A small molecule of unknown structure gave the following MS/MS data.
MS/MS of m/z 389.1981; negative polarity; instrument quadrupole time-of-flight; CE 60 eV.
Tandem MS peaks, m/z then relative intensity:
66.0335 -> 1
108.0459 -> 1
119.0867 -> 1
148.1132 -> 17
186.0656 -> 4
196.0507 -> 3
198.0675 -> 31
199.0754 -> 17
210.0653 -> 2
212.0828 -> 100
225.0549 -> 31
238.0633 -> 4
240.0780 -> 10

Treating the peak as [M-H]- leaves a neutral of 389.1981 + 1.0073 = 390.2054 Da.
formula_candidates=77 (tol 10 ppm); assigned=C23H26N4O2; error=-0.5 ppm; rdbe=13
Observed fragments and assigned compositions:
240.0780 C13H10N3O2-, loss of C10H15N
238.0633 C13H8N3O2-, loss of C10H17N
225.0549 C12H7N3O2-, loss of C11H18N
212.0828 C12H10N3O-, loss of C11H15NO
198.0675 C11H8N3O-, loss of C12H17NO
186.0656 C10H8N3O-, loss of C13H17NO
148.1132 C10H14N-, loss of C13H11N3O2
Cleavage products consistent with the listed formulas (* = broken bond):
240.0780 *C(=O)CCc1c(C)nc(-c2cccnc2)[nH]c1=O
225.0549 *C(=O)CCc1c(*)nc(-c2cccnc2)[nH]c1=O
212.0828 *CCc1c(C)nc(-c2cccnc2)[nH]c1=O
198.0675 *Cc1c(C)nc(-c2cccnc2)[nH]c1=O
Record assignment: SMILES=Cc1nc(-c2cccnc2)[nH]c(=O)c1CCC(=O)N(C)c1ccc(C(C)C)cc1; formula=C23H26N4O2
